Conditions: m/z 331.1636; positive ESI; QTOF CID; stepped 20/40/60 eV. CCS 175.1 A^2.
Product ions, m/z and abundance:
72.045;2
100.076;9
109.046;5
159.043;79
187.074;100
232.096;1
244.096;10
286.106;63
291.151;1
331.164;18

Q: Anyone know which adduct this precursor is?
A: [M+H]+
Q: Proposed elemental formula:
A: C16H21F3N2O2
Q: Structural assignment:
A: CN(C)C(=O)CCNC(=O)C(C)(C)c1cccc(C(F)(F)F)c1
